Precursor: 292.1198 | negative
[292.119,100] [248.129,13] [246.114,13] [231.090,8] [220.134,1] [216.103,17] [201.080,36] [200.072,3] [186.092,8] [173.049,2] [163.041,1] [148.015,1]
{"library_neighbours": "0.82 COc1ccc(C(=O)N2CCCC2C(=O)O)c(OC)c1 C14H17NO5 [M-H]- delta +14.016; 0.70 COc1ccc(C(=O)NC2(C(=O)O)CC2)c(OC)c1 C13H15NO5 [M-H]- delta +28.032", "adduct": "[M-H]-", "formula": "C15H19NO5", "precursor_ion": "C15H18NO5-", "neutral_losses": "CH2O2 (formic acid (or H2O + CO)) to 246.114", "smiles": "COc1ccc(C(=O)N2CCCCC2C(=O)O)c(OC)c1", "instrument": "Bruker timsTOF Pro 2", "collision_energy": "20 eV", "ccs": "237.9"}
